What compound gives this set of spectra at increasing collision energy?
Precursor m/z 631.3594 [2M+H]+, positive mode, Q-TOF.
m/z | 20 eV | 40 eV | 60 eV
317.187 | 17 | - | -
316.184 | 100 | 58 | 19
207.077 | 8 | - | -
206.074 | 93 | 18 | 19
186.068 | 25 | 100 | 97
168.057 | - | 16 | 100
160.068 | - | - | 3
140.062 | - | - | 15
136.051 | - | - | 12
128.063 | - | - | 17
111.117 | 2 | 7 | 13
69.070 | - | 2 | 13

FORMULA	C15H23F2N3O2
SMILES	CCC1CCCCC1OCC(=O)Nc1c(C(F)F)n[nH]c1C
